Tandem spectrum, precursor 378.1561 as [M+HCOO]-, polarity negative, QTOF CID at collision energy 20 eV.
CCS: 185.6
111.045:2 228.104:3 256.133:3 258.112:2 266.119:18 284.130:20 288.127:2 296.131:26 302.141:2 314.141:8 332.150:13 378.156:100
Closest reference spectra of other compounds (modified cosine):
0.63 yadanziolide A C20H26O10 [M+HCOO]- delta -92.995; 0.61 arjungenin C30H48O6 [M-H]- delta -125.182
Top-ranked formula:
C18H23NO5
Any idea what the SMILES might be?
O=C(C1=CC(O)C(O)C(O)C1)N1CCC(CO)(c2ccccc2)C1
Chemical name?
(1R,2S,3R)-5-[3-(hydroxymethyl)-3-phenylpyrrolidine-1-carbonyl]cyclohex-4-ene-1,2,3-triol
